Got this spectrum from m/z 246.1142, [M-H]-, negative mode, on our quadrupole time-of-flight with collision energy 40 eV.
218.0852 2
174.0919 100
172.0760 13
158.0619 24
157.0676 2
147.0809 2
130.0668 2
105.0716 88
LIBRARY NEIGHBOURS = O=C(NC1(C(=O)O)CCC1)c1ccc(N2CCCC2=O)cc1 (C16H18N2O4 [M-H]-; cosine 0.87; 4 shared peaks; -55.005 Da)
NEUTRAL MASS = 247.1208
CANDIDATE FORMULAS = C14H17NO3 (+2.6 ppm), C12H19F2NS (+3.4 ppm), C8H18N5O2P (+6.7 ppm), C12H14FN5 (-7.5 ppm), C9H17F4NO2 (+7.8 ppm); 9 CHNOPSFCl formulas within 10 ppm
FORMULA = C14H17NO3
GROUPS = carboxylic acid, amide, benzene ring
NAME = 1-(2,3-dimethylbenzamido)cyclobutane-1-carboxylic acid
SMILES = c1ccc(C)c(C)c1C(=O)NC1(C(=O)O)CCC1
